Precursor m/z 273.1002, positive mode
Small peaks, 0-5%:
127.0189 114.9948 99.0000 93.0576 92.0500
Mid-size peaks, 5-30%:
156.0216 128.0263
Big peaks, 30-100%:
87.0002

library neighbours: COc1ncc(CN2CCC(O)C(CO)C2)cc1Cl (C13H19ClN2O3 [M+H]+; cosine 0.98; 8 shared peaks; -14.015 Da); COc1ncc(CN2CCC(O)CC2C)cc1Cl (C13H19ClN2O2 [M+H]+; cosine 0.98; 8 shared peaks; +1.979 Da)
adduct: [M+H]+
formula: C12H17ClN2O3
fragments: 156.0216 C7H7ClNO+; 128.0263 C6H7ClN+; 93.0576 C6H7N+
rdbe: 5
smiles: COc1ncc(CN2CC(O)CC2CO)cc1Cl
instrument: Bruker timsTOF Pro 2
collision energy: 60 eV
ccs: 162.1
